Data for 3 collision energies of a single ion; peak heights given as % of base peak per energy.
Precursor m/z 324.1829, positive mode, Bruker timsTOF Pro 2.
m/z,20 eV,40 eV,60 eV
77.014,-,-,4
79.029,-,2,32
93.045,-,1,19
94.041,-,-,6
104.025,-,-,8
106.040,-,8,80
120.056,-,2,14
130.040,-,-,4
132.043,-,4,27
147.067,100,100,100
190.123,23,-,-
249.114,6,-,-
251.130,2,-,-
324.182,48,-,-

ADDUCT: [M+H]+
FRAGMENTS: 190.123 C12H16NO+, 147.067 C7H7N4+, 120.056 C6H6N3+, 106.040 C5H4N3+, 93.045 C5H5N2+, 79.029 C4H3N2+
FORMULA: C18H21N5O
SMILES: CN(CC1OCCN(C)C1c1ccccc1)c1nccnc1C#N
